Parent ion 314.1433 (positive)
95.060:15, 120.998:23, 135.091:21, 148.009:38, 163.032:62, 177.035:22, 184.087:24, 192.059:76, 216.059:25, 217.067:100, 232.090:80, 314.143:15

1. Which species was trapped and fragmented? [M+H]+
2. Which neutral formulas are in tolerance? C16H19N5S (-0.3 ppm), C14H21FN3O2P (+1.5 ppm), C13H20FN5OS (-3.9 ppm); 17 CHNOPSFCl formulas within 5 ppm
3. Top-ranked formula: C16H19N5S
4. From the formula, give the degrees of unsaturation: 10
5. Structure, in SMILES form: CCc1cc2c(N3CC(Cn4cc(C)cn4)C3)ncnc2s1
6. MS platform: Orbitrap ID-X, MSn scans merged into one pseudo-MS2
7. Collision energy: NCE 20/40/45/60 merged
